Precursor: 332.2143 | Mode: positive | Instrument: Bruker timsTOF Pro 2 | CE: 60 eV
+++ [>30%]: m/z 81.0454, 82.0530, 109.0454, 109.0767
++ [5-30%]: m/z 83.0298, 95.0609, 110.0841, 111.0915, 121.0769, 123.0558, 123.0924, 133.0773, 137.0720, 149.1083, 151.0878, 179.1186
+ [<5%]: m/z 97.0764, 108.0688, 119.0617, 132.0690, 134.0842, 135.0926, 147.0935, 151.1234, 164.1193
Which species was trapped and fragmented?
[M+H]+
Calculate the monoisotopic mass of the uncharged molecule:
331.2060
Can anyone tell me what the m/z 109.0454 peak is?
C7H6F+
Assign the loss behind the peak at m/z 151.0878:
C11H16FN
What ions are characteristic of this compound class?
109.0454 = fluorobenzyl
State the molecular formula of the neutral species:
C19H26FN3O
What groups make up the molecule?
secondary amine, benzene ring, imidazole, aryl fluoride
What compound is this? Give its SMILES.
CCn1ccnc1C1OCCCC1NC(C)Cc1ccccc1F
